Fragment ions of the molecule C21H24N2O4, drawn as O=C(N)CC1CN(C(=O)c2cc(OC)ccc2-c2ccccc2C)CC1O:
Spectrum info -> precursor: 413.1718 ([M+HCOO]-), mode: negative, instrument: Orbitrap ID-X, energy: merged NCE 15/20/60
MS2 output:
367.166	59	C21H23N2O4-
208.052	5	C14H8O2-
181.065	4	C13H9O-
84.009	2	C3H2NO2-
44.998	100
41.998	5	CNO-
